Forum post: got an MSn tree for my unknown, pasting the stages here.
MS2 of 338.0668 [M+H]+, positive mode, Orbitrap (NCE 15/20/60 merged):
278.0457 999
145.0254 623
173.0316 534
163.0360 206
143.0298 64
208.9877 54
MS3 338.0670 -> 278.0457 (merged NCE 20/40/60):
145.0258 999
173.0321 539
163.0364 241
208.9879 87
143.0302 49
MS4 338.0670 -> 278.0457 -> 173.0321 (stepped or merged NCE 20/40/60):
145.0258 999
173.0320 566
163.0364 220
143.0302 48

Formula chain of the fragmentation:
C13H15F3NO4S+ -(C2H4O2)-> C11H11F3NO2S+
What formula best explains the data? C13H14F3NO4S. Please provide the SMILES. FC(F)(F)c1cccc(S(=O)(=O)N2CCCC2CC(=O)O)c1.
